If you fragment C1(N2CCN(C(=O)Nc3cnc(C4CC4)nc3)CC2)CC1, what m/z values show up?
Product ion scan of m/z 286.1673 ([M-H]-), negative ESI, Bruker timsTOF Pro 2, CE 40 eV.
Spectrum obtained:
{"mz_array": [79.028,134.072,160.054,230.105,258.136], "intensity_array": [9,100,5,7,8]}
CCS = 191.0
